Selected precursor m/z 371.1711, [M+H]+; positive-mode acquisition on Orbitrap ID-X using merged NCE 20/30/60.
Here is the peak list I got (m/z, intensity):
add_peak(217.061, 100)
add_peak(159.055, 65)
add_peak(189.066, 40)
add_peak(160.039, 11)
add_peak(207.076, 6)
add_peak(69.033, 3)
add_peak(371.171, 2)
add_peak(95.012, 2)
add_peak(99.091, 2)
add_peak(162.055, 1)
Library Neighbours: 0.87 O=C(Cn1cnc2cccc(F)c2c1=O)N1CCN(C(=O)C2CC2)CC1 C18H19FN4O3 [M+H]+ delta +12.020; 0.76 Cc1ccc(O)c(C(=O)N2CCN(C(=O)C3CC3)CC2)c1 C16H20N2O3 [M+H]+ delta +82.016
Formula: C19H22N4O4
Precursor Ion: C19H23N4O4+
Smiles: COc1ccc2c(=O)n(CC(=O)N3CCN(C(=O)C4CC4)CC3)cnc2c1
